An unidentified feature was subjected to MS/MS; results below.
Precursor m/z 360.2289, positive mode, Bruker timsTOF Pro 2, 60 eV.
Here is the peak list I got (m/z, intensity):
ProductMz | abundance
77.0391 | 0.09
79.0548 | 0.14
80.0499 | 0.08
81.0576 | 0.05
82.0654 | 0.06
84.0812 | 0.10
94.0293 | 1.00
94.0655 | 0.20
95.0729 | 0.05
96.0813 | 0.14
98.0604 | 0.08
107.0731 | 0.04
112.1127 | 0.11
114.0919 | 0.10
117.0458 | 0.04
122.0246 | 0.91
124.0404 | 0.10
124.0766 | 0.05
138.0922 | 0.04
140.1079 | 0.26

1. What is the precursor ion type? [M+H]+
2. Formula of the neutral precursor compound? C20H29N3O3
3. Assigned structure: O=C(NCC1CN(C2CC2)CCO1)c1ccnc(OC2CCCCC2)c1
4. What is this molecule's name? 2-(cyclohexyloxy)-N-[(4-cyclopropylmorpholin-2-yl)methyl]pyridine-4-carboxamide
